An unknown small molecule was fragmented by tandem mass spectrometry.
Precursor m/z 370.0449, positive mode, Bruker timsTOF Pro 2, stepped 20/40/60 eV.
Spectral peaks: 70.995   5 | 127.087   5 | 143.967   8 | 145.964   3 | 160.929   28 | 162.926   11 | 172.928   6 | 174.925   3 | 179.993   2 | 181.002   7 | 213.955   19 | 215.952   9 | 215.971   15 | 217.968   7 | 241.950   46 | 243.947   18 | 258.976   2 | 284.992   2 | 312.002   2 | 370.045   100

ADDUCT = [M+H]+
FORMULA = C15H16ClN3O2S2
SMILES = Cc1nc(-c2ccc(Cl)s2)sc1C(=O)N1CCNC(=O)C1(C)C
